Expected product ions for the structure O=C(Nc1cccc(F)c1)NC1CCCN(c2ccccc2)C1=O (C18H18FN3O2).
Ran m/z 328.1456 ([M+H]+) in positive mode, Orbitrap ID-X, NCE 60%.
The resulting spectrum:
peak_list <- data.frame(peak_mz = c(55.0540, 70.0648, 104.0492, 106.0649, 131.0727, 144.0808, 146.0963, 173.1075, 185.0710, 214.0979),
  RelativeIntensity = c(6, 57, 6, 3, 3, 2, 100, 16, 3, 2),
  label = c("C4H7+", "C4H8N+", "C7H6N+", "C7H8N+", "C9H9N+", "C10H10N+", "C10H12N+", "C11H13N2+", "C11H9N2O+", "C12H12N3O+"))
